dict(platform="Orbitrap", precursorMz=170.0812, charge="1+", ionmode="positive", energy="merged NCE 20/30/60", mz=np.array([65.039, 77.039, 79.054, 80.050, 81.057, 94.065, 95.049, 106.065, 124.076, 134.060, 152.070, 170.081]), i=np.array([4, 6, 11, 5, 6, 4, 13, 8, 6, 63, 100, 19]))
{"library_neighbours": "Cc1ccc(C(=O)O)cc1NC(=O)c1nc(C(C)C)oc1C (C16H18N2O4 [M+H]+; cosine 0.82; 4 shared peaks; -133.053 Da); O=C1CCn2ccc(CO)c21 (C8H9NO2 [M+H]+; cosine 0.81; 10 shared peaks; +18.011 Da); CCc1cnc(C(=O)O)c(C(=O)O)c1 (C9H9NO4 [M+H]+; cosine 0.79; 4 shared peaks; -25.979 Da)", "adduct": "[M+H]+", "formula": "C8H11NO3", "precursor_ion": "C8H12NO3+", "class": "Pyridoxines", "np_class": "Alkaloids; Nicotinic acid alkaloids", "smiles": "Cc1ncc(CO)c(CO)c1O", "name": "pyridoxine", "reported_from": "Homo sapiens, Escherichia coli"}
